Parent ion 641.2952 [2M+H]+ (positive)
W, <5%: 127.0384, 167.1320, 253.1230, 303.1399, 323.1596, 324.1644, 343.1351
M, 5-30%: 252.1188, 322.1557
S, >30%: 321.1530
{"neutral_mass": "320.1449", "formula": "C16H18F2N4O", "smiles": "O=C(Cc1c(F)cccc1F)N1CCCC(Cn2cncn2)C1", "name": "2-(2,6-difluorophenyl)-1-{3-[(1H-1,2,4-triazol-1-yl)methyl]piperidin-1-yl}ethan-1-one", "instrument": "Bruker timsTOF Pro 2", "collision_energy": "40 eV", "ccs": "231.1"}
